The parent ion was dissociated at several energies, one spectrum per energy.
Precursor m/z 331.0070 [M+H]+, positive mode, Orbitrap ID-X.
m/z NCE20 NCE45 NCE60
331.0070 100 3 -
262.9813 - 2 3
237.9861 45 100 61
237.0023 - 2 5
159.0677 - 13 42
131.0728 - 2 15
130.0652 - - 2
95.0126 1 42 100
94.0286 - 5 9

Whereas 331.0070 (C15H12BrN2O2+) is the most intense fragment under gentle conditions, 95.0126 (C5H3O2+) prevails under harsh ones.
FRAGMENTS	95.0126 C5H3O2+
FORMULA	C15H11BrN2O2
SMILES	c1coc(C(=O)Nc2cc(C)nc3ccc(Br)cc23)c1
